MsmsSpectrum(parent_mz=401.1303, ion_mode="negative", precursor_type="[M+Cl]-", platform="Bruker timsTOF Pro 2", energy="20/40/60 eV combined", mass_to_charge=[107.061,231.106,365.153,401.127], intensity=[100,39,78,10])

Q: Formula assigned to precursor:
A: C19H19ClFN6O-
Q: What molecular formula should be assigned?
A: C19H19FN6O
Q: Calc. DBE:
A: 13
Q: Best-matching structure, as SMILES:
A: Cc1ccncc1NC(=O)NC1CCc2nnc(-c3ccc(F)cc3)n2C1
